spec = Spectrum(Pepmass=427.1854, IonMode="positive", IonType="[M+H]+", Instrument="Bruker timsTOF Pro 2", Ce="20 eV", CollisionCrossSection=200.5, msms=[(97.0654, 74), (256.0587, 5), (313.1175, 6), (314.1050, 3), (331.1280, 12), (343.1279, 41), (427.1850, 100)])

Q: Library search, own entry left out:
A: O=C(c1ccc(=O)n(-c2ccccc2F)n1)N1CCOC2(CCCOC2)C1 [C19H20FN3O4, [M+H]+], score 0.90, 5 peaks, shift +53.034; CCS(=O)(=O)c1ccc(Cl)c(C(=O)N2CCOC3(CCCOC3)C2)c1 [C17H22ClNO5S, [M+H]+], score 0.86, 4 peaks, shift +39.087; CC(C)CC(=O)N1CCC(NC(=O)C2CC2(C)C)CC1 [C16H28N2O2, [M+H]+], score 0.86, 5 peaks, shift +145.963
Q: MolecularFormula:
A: C21H25F3N2O4
Q: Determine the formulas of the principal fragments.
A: 343.1279 C16H18F3N2O3+, 331.1280 C15H18F3N2O3+, 97.0654 C6H9O+
Q: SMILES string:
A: CC1CN(C(=O)c2cc(N3CCCC3=O)cc(C(F)(F)F)c2)CC2(CCCOC2)O1
Q: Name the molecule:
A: 1-(3-{2-methyl-1,8-dioxa-4-azaspiro[5.5]undecane-4-carbonyl}-5-(trifluoromethyl)phenyl)pyrrolidin-2-one
